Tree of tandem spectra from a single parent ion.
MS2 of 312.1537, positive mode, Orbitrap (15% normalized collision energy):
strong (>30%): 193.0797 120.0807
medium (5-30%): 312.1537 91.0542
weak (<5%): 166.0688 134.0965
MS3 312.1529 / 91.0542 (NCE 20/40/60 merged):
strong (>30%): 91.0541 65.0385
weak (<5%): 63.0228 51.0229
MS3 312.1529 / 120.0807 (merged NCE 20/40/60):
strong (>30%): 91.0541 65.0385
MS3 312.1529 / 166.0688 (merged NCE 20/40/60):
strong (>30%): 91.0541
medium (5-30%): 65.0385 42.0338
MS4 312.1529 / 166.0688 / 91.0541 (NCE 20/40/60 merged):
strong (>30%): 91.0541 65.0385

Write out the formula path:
C18H22N3S+, minus C11H15N3S gives C7H7+
C18H22N3S+, minus C10H12N2S gives C8H10N+
C18H22N3S+, minus C9H10N2 gives C9H12NS+, minus C2H5NS gives C7H7+
Question: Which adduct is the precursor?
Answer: [M+H]+
Question: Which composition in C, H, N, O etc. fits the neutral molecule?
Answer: C18H21N3S
Question: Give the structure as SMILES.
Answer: CCc1ccccc1N1CN(Cc2ccccc2)CNC1=S
Question: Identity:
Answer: 5-benzyl-1-(2-ethylphenyl)-1,3,5-triazinane-2-thione
